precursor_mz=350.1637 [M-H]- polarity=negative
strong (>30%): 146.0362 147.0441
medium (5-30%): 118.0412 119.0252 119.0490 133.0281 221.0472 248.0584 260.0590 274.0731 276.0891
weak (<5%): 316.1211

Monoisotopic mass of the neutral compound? 351.1695
Possible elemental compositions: C18H26ClN3O2 (-1.1 ppm), C11H26ClN9S (-3.0 ppm), C19H21N5O2 (+4.1 ppm), C15H27ClFN3O3 (-4.3 ppm), C14H22ClN9 (+6.6 ppm); 37 CHNOPSFCl formulas within 10 ppm
Molecular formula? C19H21N5O2
Structure, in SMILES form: Cn1ncc2c(O)c(C(=O)N3CCCCCC3c3ccncc3)cnc21
MS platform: Bruker timsTOF Pro 2
Energy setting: 60 eV
Collision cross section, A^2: 185.2
